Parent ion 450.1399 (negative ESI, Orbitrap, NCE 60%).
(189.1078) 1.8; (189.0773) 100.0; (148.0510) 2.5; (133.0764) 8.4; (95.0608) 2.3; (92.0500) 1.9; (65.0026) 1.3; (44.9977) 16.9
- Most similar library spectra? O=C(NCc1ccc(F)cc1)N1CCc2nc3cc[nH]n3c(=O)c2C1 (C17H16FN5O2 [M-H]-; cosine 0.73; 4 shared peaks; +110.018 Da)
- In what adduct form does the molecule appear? [M+HCOO]-
- Possible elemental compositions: C10H20F4N9O2P (+0.8 ppm), C19H18F3N5O2 (+1.1 ppm), C16H22ClF6N3 (+2.6 ppm), C11H22F3N7O4S (+2.7 ppm), C15H25FN5O3PS (+4.2 ppm); 69 CHNOPSFCl formulas within 5 ppm
- Empirical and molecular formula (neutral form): C19H18F3N5O2
- Interpreted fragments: 189.0773 C9H9N4O-
- Putative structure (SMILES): Cc1cc(C)n(-c2ccc(=O)n(CCNC(=O)c3cccc(C(F)(F)F)c3)n2)n1
